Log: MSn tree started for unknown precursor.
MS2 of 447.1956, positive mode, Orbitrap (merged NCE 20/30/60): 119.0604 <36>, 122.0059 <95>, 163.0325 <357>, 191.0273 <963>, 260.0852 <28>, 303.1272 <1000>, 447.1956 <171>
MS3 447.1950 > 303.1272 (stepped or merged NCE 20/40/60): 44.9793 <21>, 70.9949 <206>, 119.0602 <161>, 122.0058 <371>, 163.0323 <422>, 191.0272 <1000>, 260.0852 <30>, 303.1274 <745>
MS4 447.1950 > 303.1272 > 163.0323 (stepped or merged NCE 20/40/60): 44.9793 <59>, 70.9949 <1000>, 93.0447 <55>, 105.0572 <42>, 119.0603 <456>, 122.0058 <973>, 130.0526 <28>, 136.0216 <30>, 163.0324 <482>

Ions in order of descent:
C24H27N6OS+ -(C9H8N2)-> C15H19N4OS+ -(C7H12N2O)-> C8H7N2S+
What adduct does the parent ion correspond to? [M+H]+. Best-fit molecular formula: C24H26N6OS. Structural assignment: Cc1nc(-n2cccc2)sc1C(=O)N1CCN(CCn2ccnc2-c2ccccc2)CC1.
